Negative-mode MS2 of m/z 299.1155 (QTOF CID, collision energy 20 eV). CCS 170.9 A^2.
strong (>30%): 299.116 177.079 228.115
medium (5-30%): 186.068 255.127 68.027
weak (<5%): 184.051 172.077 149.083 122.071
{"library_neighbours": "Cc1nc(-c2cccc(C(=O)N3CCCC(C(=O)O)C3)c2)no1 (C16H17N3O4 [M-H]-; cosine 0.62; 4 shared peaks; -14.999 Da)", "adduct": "[M-H]-", "neutral_mass": "300.1222", "formula": "C15H16N4O3", "smiles": "O=C(O)c1cccc(C(=O)N2CCCC2Cn2cncn2)c1"}
